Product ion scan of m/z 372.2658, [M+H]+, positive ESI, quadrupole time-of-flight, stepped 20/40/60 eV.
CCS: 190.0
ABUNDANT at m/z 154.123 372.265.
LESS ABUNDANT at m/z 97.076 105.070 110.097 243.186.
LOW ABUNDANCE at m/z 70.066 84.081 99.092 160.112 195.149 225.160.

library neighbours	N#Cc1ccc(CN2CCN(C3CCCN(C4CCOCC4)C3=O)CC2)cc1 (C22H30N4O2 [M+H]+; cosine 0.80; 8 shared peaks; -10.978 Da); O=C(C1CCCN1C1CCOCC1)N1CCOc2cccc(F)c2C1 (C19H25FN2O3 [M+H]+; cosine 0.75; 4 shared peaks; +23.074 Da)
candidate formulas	C22H33N3O2 (+3.4 ppm), C19H37N3O2S (-5.7 ppm), C17H31F2N7 (-6.4 ppm), C27H33N (-7.5 ppm); 22 CHNOPSFCl formulas within 10 ppm
formula	C22H33N3O2
fragments	154.123 C9H16NO+; 110.097 C7H12N+; 105.070 C8H9+
groups	lactam, tertiary amine, benzene ring, piperazine
smiles	C1COCCC1N1CCCC(N2CCN(CCc3ccccc3)CC2)C1=O
